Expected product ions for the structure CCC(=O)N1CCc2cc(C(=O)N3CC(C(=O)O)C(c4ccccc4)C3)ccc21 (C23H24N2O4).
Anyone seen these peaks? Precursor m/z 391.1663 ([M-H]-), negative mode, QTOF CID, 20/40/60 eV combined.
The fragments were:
117.070,61 / 217.093,5
217.098,22 / 347.179,23
391.165,100
CCS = 213.7
